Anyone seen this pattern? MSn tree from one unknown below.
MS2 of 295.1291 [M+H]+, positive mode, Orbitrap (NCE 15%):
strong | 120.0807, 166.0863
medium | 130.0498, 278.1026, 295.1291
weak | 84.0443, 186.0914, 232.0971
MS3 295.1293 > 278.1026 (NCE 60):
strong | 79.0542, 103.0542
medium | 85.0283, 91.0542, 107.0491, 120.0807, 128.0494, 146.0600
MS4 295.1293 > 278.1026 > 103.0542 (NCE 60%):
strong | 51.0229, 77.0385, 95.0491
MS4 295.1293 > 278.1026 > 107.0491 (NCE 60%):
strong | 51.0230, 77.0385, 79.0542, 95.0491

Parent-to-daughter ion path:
C14H19N2O5+ -(H3N)-> C14H16NO5+ -(C6H9NO5)-> C8H7+
Elemental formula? C14H18N2O5. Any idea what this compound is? H-gamma-glu-phe-oh. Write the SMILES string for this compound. NC(CCC(=O)NC(Cc1ccccc1)C(=O)O)C(=O)O.
